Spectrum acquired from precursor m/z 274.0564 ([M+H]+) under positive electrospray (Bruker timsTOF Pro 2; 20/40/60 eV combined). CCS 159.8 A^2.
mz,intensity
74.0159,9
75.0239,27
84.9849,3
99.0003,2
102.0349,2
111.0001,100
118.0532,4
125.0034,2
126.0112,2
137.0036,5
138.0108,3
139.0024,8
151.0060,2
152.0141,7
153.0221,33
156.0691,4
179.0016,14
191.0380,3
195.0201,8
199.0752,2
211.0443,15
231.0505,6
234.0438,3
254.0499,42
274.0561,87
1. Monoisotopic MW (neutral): 273.0480
2. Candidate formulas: C11H10ClF2N3O (+3.9 ppm), C8H8FN5O5 (-6.7 ppm), C8H14ClF2N3OS (-8.4 ppm); 34 CHNOPSFCl formulas within 10 ppm
3. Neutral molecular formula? C11H10ClF2N3O
4. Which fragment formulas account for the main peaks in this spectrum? 254.0499 C11H10ClFN3O+, 195.0201 C8H6ClN3O+, 179.0016 C8H4ClN2O+, 111.0001 C6H4Cl+
5. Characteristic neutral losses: FH (hydrogen fluoride) to 254.0499
6. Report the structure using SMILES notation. CC(F)(F)CNc1nnc(-c2cccc(Cl)c2)o1
